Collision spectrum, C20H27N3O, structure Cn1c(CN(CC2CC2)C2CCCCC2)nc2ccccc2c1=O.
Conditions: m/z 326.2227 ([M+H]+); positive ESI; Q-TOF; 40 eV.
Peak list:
```text
83.087|7
84.082|23
112.113|24
161.072|3
166.159|100
```
CCS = 183.5
